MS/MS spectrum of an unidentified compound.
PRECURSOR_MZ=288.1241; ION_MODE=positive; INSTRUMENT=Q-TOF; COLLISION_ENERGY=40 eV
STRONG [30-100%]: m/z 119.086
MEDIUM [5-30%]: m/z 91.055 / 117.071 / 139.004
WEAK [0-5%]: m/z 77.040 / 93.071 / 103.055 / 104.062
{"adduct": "[M+H]+", "formula": "C16H17NO4", "smiles": "Cc1ccc(C)c(CN(C)C(=O)c2cc(C(=O)O)co2)c1"}
